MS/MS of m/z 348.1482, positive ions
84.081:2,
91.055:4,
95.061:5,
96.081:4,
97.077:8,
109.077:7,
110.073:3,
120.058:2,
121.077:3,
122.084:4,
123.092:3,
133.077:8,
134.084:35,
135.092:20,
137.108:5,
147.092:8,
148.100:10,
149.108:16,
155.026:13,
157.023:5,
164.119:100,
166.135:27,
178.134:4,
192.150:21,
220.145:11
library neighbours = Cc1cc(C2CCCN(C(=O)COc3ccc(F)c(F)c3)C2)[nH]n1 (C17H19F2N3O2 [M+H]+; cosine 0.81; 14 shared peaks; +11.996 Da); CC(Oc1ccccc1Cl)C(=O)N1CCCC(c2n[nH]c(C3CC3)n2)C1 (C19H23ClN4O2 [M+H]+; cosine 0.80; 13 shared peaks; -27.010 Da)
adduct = [M+H]+
neutral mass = 347.1401
candidate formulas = C16H21N5O2S (-1.9 ppm), C18H22ClN3O2 (+2.5 ppm), C10H26ClN5O4S (+4.4 ppm); 65 CHNOPSFCl formulas within 10 ppm
formula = C18H22ClN3O2
fragments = 192.150 C11H18N3+; 166.135 C9H16N3+; 164.119 C9H14N3+; 135.092 C8H11N2+; 134.084 C8H10N2+
groups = amide, benzene ring, piperidine, pyrazole, aryl chloride
smiles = [nH]1nc(C2CCCN(C(=O)C(C)Oc3ccccc3Cl)C2)cc1C
instrument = Bruker timsTOF Pro 2
collision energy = 40 eV
ccs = 174.4
